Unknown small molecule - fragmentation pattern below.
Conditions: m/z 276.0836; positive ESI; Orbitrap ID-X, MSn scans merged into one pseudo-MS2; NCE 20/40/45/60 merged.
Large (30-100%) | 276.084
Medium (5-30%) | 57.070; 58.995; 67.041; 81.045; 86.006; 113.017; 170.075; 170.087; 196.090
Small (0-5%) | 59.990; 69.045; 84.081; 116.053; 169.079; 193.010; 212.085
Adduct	[M+H]+
Precursor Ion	C10H18N3O2S2+
Diagnostic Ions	57.070 = butyl cation
Formula	C10H17N3O2S2
Rdbe	4
Smiles	c1(N2CC(S(C)(=O)=O)C2)nc(C(C)(C)C)ns1
Name	3-tert-butyl-5-(3-methanesulfonylazetidin-1-yl)-1,2,4-thiadiazole
